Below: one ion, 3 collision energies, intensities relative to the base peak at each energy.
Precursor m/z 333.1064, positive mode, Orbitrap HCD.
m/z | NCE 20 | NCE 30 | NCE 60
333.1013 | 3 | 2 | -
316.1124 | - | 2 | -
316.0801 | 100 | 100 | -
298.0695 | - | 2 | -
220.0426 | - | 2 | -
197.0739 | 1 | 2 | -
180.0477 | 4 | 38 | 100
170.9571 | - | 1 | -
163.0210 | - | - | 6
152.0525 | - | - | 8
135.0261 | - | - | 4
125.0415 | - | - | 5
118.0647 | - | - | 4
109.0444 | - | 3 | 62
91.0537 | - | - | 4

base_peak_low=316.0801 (C17H15FNO2S+); base_peak_high=180.0477 (C9H10NOS+)
{"adduct": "[M+H]+", "fragments": "316.0801 C17H15FNO2S+; 180.0477 C9H10NOS+; 109.0444 C7H6F+", "formula": "C17H17FN2O2S", "smiles": "NC(=O)c1c(NC(=O)Cc2ccc(F)cc2)sc2c1CCCC2"}
